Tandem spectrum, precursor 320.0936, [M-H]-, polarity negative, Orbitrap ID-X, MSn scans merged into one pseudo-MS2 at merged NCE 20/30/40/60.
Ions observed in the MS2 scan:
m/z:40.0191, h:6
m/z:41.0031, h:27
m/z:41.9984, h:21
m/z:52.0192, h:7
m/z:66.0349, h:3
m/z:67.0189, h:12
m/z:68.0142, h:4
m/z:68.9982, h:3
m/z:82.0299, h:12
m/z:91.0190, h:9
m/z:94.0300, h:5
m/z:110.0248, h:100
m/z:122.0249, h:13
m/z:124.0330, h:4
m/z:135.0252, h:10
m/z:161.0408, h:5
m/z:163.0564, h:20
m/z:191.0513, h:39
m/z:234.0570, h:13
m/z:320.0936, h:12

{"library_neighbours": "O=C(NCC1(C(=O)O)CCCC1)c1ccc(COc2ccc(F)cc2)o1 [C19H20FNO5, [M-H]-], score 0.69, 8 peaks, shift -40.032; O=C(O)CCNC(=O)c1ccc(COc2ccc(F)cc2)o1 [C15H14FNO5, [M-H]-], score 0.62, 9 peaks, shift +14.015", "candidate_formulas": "C16H16FNO5 (-1.2 ppm), C11H19F4NO3S (-4.1 ppm), C7H15F4N7OS (+4.3 ppm); 27 CHNOPSFCl formulas within 5 ppm", "formula": "C16H16FNO5", "fragments": "191.0513 C11H8FO2-, 110.0248 C5H4NO2-, 41.0031 C2HO-", "groups": "carboxylic acid; amide; benzene ring; furan; aryl fluoride", "smiles": "CC(CC(=O)O)NC(=O)c1ccc(COc2ccc(F)cc2)o1"}
